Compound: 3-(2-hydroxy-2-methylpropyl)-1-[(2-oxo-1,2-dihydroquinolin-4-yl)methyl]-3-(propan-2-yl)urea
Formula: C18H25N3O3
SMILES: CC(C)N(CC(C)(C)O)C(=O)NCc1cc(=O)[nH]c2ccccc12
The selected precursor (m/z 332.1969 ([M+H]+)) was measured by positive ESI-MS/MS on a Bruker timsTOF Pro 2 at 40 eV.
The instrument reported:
strong (>30%): 72.0814 114.1281 130.0658 201.0664
medium (5-30%): 98.0603 132.1387 158.0608 175.0870 183.0561
weak (<5%): 155.0603 163.0482 173.0723
